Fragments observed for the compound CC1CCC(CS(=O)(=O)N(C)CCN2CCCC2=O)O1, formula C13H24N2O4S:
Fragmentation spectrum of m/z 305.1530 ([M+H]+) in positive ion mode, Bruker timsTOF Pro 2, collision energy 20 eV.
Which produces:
112.0760 999 C6H10NO+
305.1534 329 C13H25N2O4S+
125.1079 160 C7H13N2+
143.1183 116 C7H15N2O+
99.0806 39 C6H11O+
81.0702 30 C6H9+
287.1427 24 C13H23N2O3S+
241.1922 21
